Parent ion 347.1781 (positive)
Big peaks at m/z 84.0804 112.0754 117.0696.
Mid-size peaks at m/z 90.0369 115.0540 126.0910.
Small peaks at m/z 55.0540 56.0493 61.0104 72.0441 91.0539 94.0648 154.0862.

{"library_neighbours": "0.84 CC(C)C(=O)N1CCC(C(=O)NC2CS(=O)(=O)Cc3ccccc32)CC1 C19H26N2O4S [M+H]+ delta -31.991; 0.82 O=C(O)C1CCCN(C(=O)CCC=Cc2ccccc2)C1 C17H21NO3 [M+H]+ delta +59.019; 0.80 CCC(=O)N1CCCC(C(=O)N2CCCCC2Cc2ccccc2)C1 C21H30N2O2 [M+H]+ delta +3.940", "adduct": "[M+H]+", "formula": "C19H26N2O2S", "diagnostic_ions": "91.0539 = benzyl/tropylium, 84.0804 = tetrahydropyridinium (piperidine type)", "smiles": "C1CC(C(=O)N2CCSC(c3ccccc3)CC2)CCN1C(C)=O", "instrument": "Orbitrap ID-X", "collision_energy": "60% (normalized)"}
